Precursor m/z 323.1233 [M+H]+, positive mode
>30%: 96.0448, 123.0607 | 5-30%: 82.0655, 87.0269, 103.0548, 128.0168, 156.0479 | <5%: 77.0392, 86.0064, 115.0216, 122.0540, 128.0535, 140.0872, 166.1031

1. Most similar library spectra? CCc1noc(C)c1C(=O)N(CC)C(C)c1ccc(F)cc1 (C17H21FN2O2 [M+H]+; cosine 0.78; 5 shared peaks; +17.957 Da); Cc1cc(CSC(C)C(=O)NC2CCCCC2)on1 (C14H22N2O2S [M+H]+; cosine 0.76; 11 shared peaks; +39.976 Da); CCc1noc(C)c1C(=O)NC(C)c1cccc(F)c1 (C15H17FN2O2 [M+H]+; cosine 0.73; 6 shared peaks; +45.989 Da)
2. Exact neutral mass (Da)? 322.1151
3. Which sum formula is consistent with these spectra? C16H19FN2O2S
4. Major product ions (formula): 123.0607 C8H8F+; 103.0548 C8H7+; 96.0448 C5H6NO+
5. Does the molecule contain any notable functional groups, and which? amide; thioether; benzene ring; aryl fluoride
6. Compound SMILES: Cc1cc(CSC(C)C(=O)NCCc2ccc(F)cc2)on1
7. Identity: N-[2-(4-fluorophenyl)ethyl]-2-{[(3-methyl-1,2-oxazol-5-yl)methyl]sulfanyl}propanamide
8. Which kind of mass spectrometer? Bruker timsTOF Pro 2
9. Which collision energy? 40 eV
10. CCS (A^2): 170.3
